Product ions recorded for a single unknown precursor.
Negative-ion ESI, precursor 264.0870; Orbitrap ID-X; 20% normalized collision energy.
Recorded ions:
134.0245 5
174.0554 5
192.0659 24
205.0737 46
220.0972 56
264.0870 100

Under [M-H]-, neutral M equals 264.0870 + 1.0073 = 265.0943 Da.
Neutral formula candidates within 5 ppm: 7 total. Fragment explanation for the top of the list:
C8H16ClN5O3 +0.4 ppm, 0%
C7H16N5O4P +1.1 ppm, 55%
C11H17F2NO2S -2.0 ppm, 92%
C13H15NO5 -2.8 ppm, 100%
C9H11F4N5 -2.9 ppm, 0%
Going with C13H15NO5 here - most fragments fit it, -2.8 ppm off, RDBE 7.
Taking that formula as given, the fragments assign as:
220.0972 C12H14NO3-, loss of carbon dioxide (CO2)
205.0737 C11H11NO3-, loss of C2H3O2
192.0659 C10H10NO3-, loss of C3H4O2
174.0554 C10H8NO2-, loss of C3H6O3
134.0245 C7H4NO2-, loss of C6H10O3
Assigned: 5-methoxy-2-[(2S)-oxolane-2-amido]benzoic acid / C13H15NO5 / COc1ccc(NC(=O)C2CCCO2)c(C(=O)O)c1
